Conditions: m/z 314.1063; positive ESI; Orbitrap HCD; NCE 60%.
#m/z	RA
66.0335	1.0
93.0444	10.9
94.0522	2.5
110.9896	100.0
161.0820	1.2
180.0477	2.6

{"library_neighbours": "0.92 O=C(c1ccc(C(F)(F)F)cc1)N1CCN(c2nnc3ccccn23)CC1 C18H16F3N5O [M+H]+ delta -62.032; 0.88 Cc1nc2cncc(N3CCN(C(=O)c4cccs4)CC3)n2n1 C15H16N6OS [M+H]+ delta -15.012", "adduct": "[M+H]+", "candidate_formulas": "C10H15F4N5S (+1.9 ppm), C15H15N5OS (-2.3 ppm), C9H14F3N5O4 (-2.4 ppm); 23 CHNOPSFCl formulas within 5 ppm", "formula": "C15H15N5OS", "fragments": "110.9896 C5H3OS+, 93.0444 C5H5N2+", "name": "1-(THIOPHENE-2-CARBONYL)-4-{[1,2,4]TRIAZOLO[4,3-A]PYRIDIN-3-YL}PIPERAZINE", "smiles": "O=C(c1cccs1)N1CCN(c2nnc3ccccn23)CC1"}
